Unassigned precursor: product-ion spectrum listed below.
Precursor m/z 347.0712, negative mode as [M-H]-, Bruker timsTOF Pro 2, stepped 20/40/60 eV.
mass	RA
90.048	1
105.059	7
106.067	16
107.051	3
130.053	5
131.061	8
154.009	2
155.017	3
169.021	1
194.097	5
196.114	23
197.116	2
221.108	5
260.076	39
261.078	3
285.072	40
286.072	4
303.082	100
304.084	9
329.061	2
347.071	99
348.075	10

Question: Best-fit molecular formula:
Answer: C16H16N2O5S
Question: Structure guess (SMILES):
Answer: Cc1cc(S(=O)(=O)Nc2cccc(C)c2C(N)=O)ccc1C(=O)O
